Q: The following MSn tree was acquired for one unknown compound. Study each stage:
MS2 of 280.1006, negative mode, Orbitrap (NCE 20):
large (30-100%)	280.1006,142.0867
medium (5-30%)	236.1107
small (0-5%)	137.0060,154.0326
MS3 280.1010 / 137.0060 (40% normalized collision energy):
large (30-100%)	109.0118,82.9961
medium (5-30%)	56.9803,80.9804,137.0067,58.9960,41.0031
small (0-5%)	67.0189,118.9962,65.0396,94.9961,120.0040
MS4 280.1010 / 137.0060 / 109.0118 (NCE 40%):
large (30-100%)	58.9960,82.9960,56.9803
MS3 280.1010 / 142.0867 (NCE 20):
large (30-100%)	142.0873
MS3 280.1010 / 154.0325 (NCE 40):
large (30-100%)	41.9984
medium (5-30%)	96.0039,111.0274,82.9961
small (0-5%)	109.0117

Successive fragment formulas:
C14H18NO3S-, minus C7H13NO2 gives C7H5OS-, minus CO gives C6H5S-
C14H18NO3S-, minus C7H6OS gives C7H12NO2-
C14H18NO3S-, minus C7H10O2 gives C7H8NOS-
adduct	[M-H]-
formula	C14H19NO3S
smiles	O=C(O)CC1CCN(C(=O)CCc2ccsc2)CC1
